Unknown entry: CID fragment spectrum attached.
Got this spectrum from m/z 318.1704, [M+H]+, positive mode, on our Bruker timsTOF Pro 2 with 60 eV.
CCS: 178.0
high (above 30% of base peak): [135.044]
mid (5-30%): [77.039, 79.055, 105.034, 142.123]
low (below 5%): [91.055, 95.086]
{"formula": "C18H23NO4", "smiles": "O=C(CCc1ccc2c(c1)OCO2)N1CCC2(CCOCC2)C1"}
